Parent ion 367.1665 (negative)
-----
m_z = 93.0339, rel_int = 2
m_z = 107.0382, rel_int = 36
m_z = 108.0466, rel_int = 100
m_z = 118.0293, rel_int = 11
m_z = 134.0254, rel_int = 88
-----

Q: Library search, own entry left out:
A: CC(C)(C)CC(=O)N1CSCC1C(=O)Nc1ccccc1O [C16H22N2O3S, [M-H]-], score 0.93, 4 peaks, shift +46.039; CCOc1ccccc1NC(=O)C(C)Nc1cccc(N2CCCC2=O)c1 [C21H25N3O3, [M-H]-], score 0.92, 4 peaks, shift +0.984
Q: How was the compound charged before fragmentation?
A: [M-H]-
Q: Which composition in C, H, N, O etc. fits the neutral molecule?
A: C21H24N2O4
Q: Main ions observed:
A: 134.0254 C7H4NO2-, 108.0466 C6H6NO-, 107.0382 C6H5NO-
Q: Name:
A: N-[2-(cyclopentyloxy)phenyl]-1-[(furan-2-yl)methyl]-5-oxopyrrolidine-3-carboxamide
Q: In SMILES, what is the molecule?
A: c1(OC2CCCC2)ccccc1NC(=O)C1CC(=O)N(Cc2ccco2)C1
Q: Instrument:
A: Bruker timsTOF Pro 2
Q: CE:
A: 60 eV
Q: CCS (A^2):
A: 191.6
